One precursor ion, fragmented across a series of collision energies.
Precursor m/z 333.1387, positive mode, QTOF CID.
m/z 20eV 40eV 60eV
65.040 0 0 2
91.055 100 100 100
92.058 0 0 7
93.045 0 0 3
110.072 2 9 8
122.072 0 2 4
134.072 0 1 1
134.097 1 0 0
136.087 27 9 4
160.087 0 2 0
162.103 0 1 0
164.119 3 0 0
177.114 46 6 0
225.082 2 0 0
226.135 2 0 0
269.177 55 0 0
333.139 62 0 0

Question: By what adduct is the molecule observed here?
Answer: [M+H]+
Question: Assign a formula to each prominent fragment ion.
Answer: 177.114 C9H13N4+; 136.087 C7H10N3+; 91.055 C7H7+
Question: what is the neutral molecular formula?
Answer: C16H20N4O2S
Question: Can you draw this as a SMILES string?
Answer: Cc1ccnc(N2CCN(S(=O)(=O)Cc3ccccc3)CC2)n1
